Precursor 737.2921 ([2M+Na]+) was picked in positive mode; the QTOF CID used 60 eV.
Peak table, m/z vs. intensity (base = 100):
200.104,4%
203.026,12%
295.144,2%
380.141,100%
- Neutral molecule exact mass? 357.1511
- Which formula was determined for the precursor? C38H46N6NaO4S2+
- Major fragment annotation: 203.026 C8H8N2NaOS+; 200.104 C11H15NNaO+
- What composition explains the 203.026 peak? C8H8N2NaOS+
- Which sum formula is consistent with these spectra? C19H23N3O2S
- Rings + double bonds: 10
- functional_groups: urea; benzene ring; piperidine; thiazole
- Report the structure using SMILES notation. O=C(NC(c1nccs1)C1CC1)N1CCC(Oc2ccccc2)CC1
- Compound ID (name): N-[cyclopropyl(1,3-thiazol-2-yl)methyl]-4-phenoxypiperidine-1-carboxamide
